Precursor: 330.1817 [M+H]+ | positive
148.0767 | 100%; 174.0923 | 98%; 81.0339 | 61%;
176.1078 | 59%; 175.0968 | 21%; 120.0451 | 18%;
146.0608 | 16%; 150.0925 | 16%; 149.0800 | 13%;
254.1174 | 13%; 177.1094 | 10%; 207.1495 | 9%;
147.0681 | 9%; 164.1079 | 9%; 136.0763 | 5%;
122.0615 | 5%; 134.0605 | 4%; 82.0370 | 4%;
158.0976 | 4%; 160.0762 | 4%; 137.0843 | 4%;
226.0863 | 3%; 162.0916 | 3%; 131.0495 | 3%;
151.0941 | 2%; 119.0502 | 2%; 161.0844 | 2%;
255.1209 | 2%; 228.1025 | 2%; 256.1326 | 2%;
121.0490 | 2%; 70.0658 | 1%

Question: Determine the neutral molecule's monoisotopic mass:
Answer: 329.1739
Question: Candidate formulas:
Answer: C18H23N3O3 (+1.5 ppm), C16H25F2N3S (+2.1 ppm), C14H27F3NO2P (+3.9 ppm); 35 CHNOPSFCl formulas within 10 ppm
Question: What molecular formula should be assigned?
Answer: C18H23N3O3
Question: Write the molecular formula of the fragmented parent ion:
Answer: C18H24N3O3+
Question: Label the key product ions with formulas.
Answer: 176.1078 C11H14NO+, 174.0923 C11H12NO+, 148.0767 C9H10NO+, 120.0451 C7H6NO+, 81.0339 C5H5O+
Question: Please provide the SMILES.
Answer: CCN1CC(CN(C)C(=O)NCc2ccco2)Oc2ccccc21
Question: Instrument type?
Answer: Bruker timsTOF Pro 2
Question: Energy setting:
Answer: 40 eV
Question: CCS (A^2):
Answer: 173.7
